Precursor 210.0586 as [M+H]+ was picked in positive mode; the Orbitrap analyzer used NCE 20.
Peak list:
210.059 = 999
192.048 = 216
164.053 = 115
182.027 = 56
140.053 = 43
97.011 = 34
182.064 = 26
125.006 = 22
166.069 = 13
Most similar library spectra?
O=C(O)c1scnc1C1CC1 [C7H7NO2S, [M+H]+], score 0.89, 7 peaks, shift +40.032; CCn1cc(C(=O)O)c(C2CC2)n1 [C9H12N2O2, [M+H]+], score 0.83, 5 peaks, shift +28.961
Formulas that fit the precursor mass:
C8H5F2N5 (+0.1 ppm), C10H11NO2S (+1.3 ppm), C7H12FNO3S (-4.2 ppm)
Chemical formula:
C10H11NO2S
Major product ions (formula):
192.048 C10H10NOS+; 182.027 C8H8NO2S+; 164.053 C9H10NS+
What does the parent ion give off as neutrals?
H2O (water) to 192.048, C2H4 (ethylene) to 182.027, CH2O2 (formic acid (or H2O + CO)) to 164.053
Which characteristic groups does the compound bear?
carboxylic acid, thiazole
Connectivity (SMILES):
O=C(O)c1sc(C2CC2)nc1C1CC1
